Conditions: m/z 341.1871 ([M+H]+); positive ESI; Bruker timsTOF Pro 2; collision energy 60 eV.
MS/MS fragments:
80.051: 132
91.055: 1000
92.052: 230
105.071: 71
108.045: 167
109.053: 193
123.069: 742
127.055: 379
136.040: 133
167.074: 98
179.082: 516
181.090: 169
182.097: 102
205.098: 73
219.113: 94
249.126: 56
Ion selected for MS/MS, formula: C20H25N2O3+
Major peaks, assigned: 181.090 C13H11N+, 179.082 C9H11N2O2+, 136.040 C7H6NO2+, 127.055 C10H7+, 123.069 C7H9NO+, 109.053 C6H7NO+, 108.045 C6H6NO+, 91.055 C7H7+
Which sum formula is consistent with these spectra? C20H24N2O3
Unsaturation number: 10
Give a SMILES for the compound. c1c(C(=O)N2CCC(COCc3ccccc3)C2)cc(C)nc1OC
